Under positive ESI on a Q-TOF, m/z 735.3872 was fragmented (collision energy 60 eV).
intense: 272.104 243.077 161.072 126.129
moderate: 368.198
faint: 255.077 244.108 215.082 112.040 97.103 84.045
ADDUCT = [2M+H]+
FORMULA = C21H25N3O3
FRAGMENTS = 368.198 C21H26N3O3+, 272.104 C14H14N3O3+, 255.077 C14H11N2O3+, 243.077 C13H11N2O3+, 161.072 C9H9N2O+, 126.129 C8H16N+, 97.103 C7H13+, 84.045 C4H6NO+
SMILES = CC1CCC(N2CC(C(=O)Nc3ccc(-c4cnco4)cc3)CC2=O)CC1
NAME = 1-(4-methylcyclohexyl)-N-[4-(1,3-oxazol-5-yl)phenyl]-5-oxopyrrolidine-3-carboxamide
